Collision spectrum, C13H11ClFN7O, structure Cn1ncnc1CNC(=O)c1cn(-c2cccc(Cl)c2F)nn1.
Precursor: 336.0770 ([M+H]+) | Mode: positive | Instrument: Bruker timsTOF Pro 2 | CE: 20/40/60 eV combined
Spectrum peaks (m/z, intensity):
84.055:3 96.056:100 97.063:26 124.050:3 135.067:6 140.991:2 168.002:5 195.997:4 225.023:4 253.066:4 281.060:8 308.071:7 336.077:10
CCS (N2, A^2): 179.3
